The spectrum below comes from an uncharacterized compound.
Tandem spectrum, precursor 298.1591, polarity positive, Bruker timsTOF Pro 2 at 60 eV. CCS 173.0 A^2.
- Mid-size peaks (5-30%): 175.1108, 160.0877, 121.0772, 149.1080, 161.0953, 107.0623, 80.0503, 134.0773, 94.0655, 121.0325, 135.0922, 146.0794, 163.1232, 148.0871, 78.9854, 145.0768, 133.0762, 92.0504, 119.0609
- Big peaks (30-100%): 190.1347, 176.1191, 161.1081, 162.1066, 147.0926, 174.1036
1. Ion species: [M+H]+
2. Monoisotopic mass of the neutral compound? 297.1511
3. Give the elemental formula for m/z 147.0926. C9H11N2+
4. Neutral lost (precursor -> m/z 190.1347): C3H8O2S
5. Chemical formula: C14H23N3O2S
6. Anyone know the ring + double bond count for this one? 5
7. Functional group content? tertiary amine, pyrimidine
8. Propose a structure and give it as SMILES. O=S(C)(=O)CCCN1CCc2cnc(C(C)C)nc2C1
